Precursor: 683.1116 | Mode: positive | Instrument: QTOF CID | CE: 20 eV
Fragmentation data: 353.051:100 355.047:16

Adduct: [2M+Na]+
Formula: C15H14N4OS2
Precursor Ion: C30H28N8NaO2S4+
